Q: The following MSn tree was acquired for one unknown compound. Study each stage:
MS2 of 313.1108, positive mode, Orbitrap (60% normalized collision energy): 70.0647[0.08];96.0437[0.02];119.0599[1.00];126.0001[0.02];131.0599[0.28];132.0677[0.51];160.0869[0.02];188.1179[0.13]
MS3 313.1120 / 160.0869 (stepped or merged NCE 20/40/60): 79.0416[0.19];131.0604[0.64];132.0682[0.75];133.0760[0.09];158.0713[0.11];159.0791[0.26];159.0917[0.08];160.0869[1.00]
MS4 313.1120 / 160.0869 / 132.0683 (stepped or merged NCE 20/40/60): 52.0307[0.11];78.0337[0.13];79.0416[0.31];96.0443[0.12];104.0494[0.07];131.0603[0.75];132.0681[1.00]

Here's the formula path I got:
C16H17N4OS+, minus C7H7NOS gives C9H10N3+, minus CH2N gives C8H8N2+
Adduct: [M+H]+
Formula: C16H16N4OS
Smiles: O=C(Nc1cccs1)N(Cc1cnc2ccccn12)C1CC1
